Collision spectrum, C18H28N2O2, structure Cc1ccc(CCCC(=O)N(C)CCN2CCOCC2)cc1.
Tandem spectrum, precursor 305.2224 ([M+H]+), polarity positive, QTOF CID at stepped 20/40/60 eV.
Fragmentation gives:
(218.155;100) C14H20NO+
(105.070;17) C8H9+
(305.223;14) C18H29N2O2+
(119.086;11) C9H11+
(112.076;10) C6H10NO+
(91.054;5) C7H7+
(117.070;3) C9H9+
(143.086;3) C11H11+
(128.062;2) C10H8+
